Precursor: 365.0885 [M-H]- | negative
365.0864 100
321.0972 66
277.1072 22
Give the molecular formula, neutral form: C18H14N4O5. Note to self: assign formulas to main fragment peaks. 321.0972 C17H13N4O3-; 277.1072 C16H13N4O-. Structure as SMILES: O=C(O)c1ccc(Nc2nccc(Nc3ccc(O)c(C(=O)O)c3)n2)cc1. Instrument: Orbitrap ID-X. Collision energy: NCE 20.
